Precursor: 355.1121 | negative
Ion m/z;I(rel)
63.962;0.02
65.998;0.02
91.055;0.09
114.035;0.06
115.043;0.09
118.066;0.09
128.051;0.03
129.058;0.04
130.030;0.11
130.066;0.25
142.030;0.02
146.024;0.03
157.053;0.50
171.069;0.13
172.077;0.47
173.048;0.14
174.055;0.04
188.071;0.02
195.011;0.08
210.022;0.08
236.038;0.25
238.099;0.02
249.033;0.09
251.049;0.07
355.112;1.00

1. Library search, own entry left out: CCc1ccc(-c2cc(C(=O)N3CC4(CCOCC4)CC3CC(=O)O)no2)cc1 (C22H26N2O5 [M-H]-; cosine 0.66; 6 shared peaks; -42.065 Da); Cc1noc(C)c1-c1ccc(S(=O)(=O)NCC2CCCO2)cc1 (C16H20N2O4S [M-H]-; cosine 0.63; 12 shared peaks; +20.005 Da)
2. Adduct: [M-H]-
3. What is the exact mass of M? 356.1195
4. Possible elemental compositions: C11H21F5N2O3S (+0.2 ppm), C19H20N2O3S (-0.2 ppm), C18H22ClFO4 (+0.9 ppm), C12H23ClFN4O3P (+3.8 ppm), C16H27ClF2S2 (-4.8 ppm); 50 CHNOPSFCl formulas within 5 ppm
5. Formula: C19H20N2O3S
6. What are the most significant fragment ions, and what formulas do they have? 249.033 C11H9N2O3S-, 236.038 C11H10NO3S-, 172.077 C11H10NO-, 171.069 C11H9NO-, 157.053 C10H7NO-, 130.066 C9H8N-, 118.066 C8H8N-, 91.055 C7H7-
7. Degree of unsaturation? 11
8. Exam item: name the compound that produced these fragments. 4-(3,5-DIMETHYL-1,2-OXAZOL-4-YL)-N-(2-PHENYLETHYL)BENZENE-1-SULFONAMIDE
9. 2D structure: Cc1noc(C)c1-c1ccc(S(=O)(=O)NCCc2ccccc2)cc1
10. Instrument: Orbitrap ID-X, MSn scans merged into one pseudo-MS2
11. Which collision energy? NCE 20/40/45/60 merged
